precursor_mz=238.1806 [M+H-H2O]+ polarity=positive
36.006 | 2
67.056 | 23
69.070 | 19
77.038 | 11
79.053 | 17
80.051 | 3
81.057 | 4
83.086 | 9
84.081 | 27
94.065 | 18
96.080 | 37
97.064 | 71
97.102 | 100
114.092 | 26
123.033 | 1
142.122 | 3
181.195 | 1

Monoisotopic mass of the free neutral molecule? 255.1834. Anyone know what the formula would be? C14H25NO3. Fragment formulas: 97.102 C7H13+; 97.064 C6H9O+; 96.080 C6H10N+. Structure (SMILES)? O=C(CC1CCCCC1)NCC1(O)CCOCC1. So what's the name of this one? 2-cyclohexyl-N-[(4-hydroxyoxan-4-yl)methyl]acetamide. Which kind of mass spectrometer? Bruker timsTOF Pro 2. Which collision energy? 40 eV. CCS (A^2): 164.2.
